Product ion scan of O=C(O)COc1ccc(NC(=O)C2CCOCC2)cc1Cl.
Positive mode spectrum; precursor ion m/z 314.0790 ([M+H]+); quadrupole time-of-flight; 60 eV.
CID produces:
strong (>30%): 142.006 [C6H5ClNO+]
medium (5-30%): 67.055 [C5H7+] 78.034 [C5H4N+] 80.013 [C4H2NO+] 93.059 [C6H7N+] 106.027 118.067 143.014
weak (<5%): 65.038 [C5H5+] 74.016 [C6H2+] 106.063 114.011 [C5H5ClN+] 114.996 146.059
